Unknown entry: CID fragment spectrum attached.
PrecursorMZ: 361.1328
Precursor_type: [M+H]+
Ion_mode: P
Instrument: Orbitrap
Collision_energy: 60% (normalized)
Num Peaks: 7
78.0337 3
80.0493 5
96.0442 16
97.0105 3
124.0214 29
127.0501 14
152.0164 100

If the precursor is [M+H]+, then M = 361.1328 - 1.0073 = 360.1255 Da.
Filtering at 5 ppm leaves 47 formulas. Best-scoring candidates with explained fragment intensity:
C17H20N4O3S -0.2 ppm, 100%
C11H21N8O2PS +2.6 ppm, 100%
C14H21FN4O4S -3.4 ppm, 100%
C10H17FN10O2S +4.0 ppm, 100%
Result: C17H20N4O3S (-0.2 ppm, RDBE 10). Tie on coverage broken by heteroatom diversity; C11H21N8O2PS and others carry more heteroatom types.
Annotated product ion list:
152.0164 C7H6NOS+, loss of C10H15N3O2
127.0501 C5H7N2O2+, loss of C12H14N2OS
124.0214 C6H6NS+, loss of C11H15N3O3
96.0442 C5H6NO+, loss of C12H15N3O2S
80.0493 C5H6N+, loss of C12H15N3O3S
78.0337 C5H4N+, loss of C12H17N3O3S
For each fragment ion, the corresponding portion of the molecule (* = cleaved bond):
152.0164 *C(=O)c1cccnc1SC
127.0501 *Oc1ncc(OC)cn1
124.0214 *c1cccnc1SC
96.0442 *OC1CCN(*)CC1
Compound: C1CN(C(=O)c2cccnc2SC)CCC1Oc1ncc(OC)cn1; Formula: C17H20N4O3S
